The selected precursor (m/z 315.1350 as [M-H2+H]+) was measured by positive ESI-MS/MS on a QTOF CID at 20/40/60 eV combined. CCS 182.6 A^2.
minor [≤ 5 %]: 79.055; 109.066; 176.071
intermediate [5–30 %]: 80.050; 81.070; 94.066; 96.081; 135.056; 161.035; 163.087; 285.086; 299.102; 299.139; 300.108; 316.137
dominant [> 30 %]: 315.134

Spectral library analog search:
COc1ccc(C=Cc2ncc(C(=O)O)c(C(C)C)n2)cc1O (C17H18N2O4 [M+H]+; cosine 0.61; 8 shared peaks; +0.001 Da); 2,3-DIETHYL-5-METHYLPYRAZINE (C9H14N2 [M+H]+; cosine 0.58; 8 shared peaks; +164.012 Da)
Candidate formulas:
C17H20N2O4 (+3.4 ppm), C15H22F2N2OS (+4.1 ppm), C18H21FN2S (+7.7 ppm); 46 CHNOPSFCl formulas within 10 ppm
Deduce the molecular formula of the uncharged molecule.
C17H20N2O4
Proposed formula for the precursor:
C17H19N2O4+
Best-matching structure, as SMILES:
CCOc1ccc(C#N)cc1NC(=O)CC1(C(=O)O)CCCC1
Which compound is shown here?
1-{[(5-cyano-2-ethoxyphenyl)carbamoyl]methyl}cyclopentane-1-carboxylic acid
